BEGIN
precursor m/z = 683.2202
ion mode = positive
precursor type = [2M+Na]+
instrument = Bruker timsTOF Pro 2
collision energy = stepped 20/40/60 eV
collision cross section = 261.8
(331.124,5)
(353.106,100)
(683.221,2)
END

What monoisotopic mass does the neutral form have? 330.1150
Neutral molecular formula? C16H18N4O2S
